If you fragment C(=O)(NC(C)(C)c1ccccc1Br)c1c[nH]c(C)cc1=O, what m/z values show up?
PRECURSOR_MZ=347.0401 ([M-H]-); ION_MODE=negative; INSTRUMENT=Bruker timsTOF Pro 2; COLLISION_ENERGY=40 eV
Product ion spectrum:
mz <- c(191.083, 108.046, 78.919)
height <- c(18, 7, 100)
assignment <- c("C10H11N2O2-", "C6H6NO-", "Br-")
Ion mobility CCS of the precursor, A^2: 174.4
